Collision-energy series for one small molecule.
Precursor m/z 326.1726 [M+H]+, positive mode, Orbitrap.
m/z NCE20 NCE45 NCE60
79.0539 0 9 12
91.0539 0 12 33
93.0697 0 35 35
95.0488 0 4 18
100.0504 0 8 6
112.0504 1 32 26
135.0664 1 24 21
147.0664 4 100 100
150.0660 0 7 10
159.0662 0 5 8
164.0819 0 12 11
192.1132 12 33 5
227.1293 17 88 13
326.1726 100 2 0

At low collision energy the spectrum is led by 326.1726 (C16H20N7O+); at high energy, 147.0664 (C7H7N4+) takes over.
{"fragments": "227.1293 C13H15N4+; 192.1132 C10H14N3O+; 164.0819 C8H10N3O+; 147.0664 C7H7N4+; 135.0664 C6H7N4+; 112.0504 C4H6N3O+; 93.0697 C7H9+; 91.0539 C7H7+", "formula": "C16H19N7O", "smiles": "n1(C)c(C2C(C3CC3)CCN2c2ncnn3cccc23)n[nH]c1=O"}
